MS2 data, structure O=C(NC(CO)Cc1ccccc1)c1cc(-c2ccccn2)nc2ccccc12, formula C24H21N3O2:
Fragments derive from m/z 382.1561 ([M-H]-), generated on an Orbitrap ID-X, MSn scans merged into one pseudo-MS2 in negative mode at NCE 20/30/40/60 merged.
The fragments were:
INTENSE (>30%) at m/z 41.998 [CNO-], 248.081 [C15H10N3O-], 382.153 [C24H20N3O2-].
MODERATE (5-30%) at m/z 84.008 [C3H2NO2-], 205.076 [C14H9N2-].
FAINT (<5%) at m/z 176.070 [C10H10NO2-], 223.086.
